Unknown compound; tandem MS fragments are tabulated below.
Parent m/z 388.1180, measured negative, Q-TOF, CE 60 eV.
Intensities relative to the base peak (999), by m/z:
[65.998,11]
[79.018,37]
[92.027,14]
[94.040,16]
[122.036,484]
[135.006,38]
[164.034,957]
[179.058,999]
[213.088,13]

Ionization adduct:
[M-H]-
What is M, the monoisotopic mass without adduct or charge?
389.1255
Which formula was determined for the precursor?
C18H19ClN5O3-
Which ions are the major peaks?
179.058 C7H7N4O2-, 79.018 C5H3O-
Interpret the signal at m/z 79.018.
C5H3O-
What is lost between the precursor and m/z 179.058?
C11H12ClNO
Identify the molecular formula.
C18H20ClN5O3
RDBE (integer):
11
Groups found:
amide; benzene ring; imidazole; pyrimidine; aryl chloride
Structure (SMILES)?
c12ncn(CCCC(=O)NCc3cccc(Cl)c3)c1c(=O)n(C)c(=O)n2C
